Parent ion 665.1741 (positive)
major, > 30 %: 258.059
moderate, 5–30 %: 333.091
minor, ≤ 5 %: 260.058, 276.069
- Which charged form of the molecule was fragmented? [2M+H]+
- What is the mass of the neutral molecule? 332.0831
- Anyone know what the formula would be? C16H16N2O4S
- Ring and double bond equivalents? 10
- Inferred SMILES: O=C(Nc1cccc(C(=O)NCC(=O)O)c1)c1cc(C)c(C)s1
- Give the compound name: 2-{[3-(4,5-dimethylthiophene-2-amido)phenyl]formamido}acetic acid
- Instrument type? Bruker timsTOF Pro 2
- CE: 40 eV
- CCS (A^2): 255.2
